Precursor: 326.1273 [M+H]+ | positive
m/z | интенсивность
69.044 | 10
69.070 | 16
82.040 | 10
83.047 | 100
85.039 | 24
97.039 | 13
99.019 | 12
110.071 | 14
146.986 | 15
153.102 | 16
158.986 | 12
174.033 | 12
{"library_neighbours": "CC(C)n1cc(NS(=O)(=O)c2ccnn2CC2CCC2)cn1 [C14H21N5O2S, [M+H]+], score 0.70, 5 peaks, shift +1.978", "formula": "C13H19N5O3S", "fragments": "153.102 C8H13N2O+; 83.047 C3H5N3+; 69.070 C5H9+", "smiles": "CCn1nccc1NS(=O)(=O)c1cnn2c1OCC(C)(C)C2", "name": "N-(1-ethyl-1H-pyrazol-5-yl)-6,6-dimethyl-5H,6H,7H-pyrazolo[3,2-b][1,3]oxazine-3-sulfonamide", "instrument": "Orbitrap ID-X", "collision_energy": "NCE 60%"}
